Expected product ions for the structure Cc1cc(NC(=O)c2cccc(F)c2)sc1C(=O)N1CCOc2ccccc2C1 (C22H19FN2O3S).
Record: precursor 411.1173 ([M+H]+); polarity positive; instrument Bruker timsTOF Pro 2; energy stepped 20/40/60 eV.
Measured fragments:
strong (>30%): 123.0244 262.0342
medium (5-30%): 95.0294 105.0702 133.0651 176.0711 411.1176
weak (<5%): 107.0494 141.0008
